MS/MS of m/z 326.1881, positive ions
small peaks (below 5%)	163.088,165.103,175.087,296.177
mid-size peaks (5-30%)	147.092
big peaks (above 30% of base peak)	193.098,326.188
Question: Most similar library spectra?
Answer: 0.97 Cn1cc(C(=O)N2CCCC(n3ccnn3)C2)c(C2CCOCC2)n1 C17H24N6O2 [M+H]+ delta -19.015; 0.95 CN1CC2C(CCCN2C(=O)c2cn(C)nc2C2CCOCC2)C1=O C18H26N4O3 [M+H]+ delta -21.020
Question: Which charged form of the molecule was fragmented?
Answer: [M+H]+
Question: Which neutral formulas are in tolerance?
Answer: C16H24FN3O3 (+2.0 ppm), C11H25ClFN7O (+4.6 ppm), C11H22F3N7O (-9.1 ppm), C14H32NO3PS (-9.9 ppm); 27 CHNOPSFCl formulas within 10 ppm
Question: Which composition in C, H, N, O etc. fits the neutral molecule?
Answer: C16H24FN3O3
Question: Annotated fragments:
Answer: 165.103 C9H13N2O+
Question: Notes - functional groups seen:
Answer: amide, alcohol, piperidine, pyrazole
Question: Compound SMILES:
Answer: Cn1cc(C(=O)N2CCCC(F)(CO)C2)c(C2CCOCC2)n1
Question: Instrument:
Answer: Bruker timsTOF Pro 2
Question: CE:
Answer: 20 eV
Question: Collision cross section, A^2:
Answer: 172.8
